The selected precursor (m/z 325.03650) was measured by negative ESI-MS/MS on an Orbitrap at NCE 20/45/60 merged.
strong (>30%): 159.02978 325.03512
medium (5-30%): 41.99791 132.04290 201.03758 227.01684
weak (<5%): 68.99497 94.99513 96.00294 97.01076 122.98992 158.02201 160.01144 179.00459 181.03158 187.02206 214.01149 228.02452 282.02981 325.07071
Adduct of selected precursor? [M-H]-
Enter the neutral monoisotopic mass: 326.0449
Composition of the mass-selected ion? C13H8F3N4OS-
Exercise: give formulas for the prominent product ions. 227.01684 C8H2F3N4O-; 132.04290 C6H4N4-; 122.98992 C6H3OS-; 41.99791 CNO-
Annotate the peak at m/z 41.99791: CNO-
Name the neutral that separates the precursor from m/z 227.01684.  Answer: C5H6S
Key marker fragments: 41.99791 = cyanate
Formula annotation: C13H9F3N4OS
How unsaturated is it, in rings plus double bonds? 10
Key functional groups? amide; thiophene; pyrazole; pyrimidine; trifluoromethyl
Top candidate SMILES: n1cc(NC(=O)Cc2cccs2)cn2nc(C(F)(F)F)cc12
